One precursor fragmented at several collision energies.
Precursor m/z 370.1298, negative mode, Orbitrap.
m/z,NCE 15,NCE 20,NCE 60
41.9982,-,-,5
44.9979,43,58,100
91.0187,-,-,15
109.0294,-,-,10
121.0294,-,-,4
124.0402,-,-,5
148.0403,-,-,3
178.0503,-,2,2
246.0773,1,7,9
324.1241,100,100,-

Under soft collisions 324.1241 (C19H18NO4-) leads; under hard collisions 44.9979 (CHO2-) leads.
ADDUCT: [M+HCOO]-
FORMULA: C19H19NO4
SMILES: O=C(NCC(O)(c1ccccc1)C1CC1)c1ccc2c(c1)OCO2
